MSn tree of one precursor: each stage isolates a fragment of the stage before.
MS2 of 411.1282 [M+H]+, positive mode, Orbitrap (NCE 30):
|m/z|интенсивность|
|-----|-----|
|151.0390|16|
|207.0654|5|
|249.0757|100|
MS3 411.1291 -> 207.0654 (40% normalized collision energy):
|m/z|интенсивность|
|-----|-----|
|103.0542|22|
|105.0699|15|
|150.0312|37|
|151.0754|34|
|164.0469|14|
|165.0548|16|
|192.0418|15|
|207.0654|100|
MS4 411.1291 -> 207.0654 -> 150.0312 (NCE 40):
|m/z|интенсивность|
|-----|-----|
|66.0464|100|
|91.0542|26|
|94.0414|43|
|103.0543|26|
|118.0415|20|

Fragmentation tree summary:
C19H23O10+ -(C8H12O6)-> C11H11O4+ -(C3H5O)-> C8H6O3+
Proposed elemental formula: C19H22O10. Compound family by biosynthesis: Polyketides > Cyclic polyketides > 2-pyrone derivatives. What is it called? Aloenin. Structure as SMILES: COc1cc(-c2c(C)cc(O)cc2OC2OC(CO)C(O)C(O)C2O)oc(=O)c1. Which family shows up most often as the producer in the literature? Asphodelaceae.
